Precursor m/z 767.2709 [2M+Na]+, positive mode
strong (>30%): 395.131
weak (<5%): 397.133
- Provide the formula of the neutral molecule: C16H19F3N4O3
- MS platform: Bruker timsTOF Pro 2
- Which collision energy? 20 eV
- CCS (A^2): 252.1
